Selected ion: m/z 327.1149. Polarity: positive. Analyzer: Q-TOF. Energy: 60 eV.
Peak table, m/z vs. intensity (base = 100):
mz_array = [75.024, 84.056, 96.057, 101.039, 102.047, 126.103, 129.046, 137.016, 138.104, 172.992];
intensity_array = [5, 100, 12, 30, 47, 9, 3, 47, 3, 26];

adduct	[M+H]+
formula	C15H20Cl2N4
smiles	CCCn1c(C)nnc1CNC(C)c1ccc(Cl)cc1Cl
